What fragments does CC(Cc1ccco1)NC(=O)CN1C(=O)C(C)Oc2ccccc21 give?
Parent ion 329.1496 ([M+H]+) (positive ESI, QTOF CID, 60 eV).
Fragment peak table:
peaks = [(77.039, 11, "C6H5+"), (79.054, 6, "C6H7+"), (81.070, 9, "C6H9+"), (93.034, 7, "C6H5O+"), (103.053, 8, "C8H7+"), (120.045, 100, "C7H6NO+"), (130.066, 8, "C9H8N+"), (148.076, 32, "C9H10NO+")]
CCS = 173.7
